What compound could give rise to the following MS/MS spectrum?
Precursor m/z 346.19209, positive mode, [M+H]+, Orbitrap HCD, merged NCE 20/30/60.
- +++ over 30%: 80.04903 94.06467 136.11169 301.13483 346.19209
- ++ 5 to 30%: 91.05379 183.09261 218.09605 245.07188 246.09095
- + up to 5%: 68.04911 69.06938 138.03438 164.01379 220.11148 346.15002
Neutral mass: 345.1853
Q: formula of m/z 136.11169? C9H14N+
Molecular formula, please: C19H24FN3O2
Which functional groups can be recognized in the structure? amide; benzene ring; aryl fluoride
Can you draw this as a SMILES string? CC(C)CC(C(=O)Nc1ccc(F)c(C(=O)N(C)C)c1)n1cccc1
